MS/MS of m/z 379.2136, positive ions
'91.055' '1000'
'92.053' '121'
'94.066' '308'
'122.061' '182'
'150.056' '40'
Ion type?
[M+H]+
Formula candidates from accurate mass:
C10H29F2N8O3P (-1.3 ppm), C13H28FN8O2P (+1.7 ppm), C22H26N4O2 (+2.0 ppm); 52 CHNOPSFCl formulas within 10 ppm
MolecularFormula:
C22H26N4O2
What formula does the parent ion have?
C22H27N4O2+
Rings/DBs:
12
Deduced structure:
Cc1ccn(CC(=O)Nc2cc(C(C)(C)C)nn2Cc2ccccc2)c(=O)c1
MS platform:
Bruker timsTOF Pro 2
Energy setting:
60 eV
Collision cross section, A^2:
197.0
